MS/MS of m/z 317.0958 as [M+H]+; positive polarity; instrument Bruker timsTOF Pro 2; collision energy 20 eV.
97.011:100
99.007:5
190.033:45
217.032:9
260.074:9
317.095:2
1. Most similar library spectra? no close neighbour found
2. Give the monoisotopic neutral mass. 316.0882
3. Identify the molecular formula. C16H16N2O3S
4. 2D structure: O=C1CN(C(=O)c2cccc(OCc3cccs3)c2)CCN1
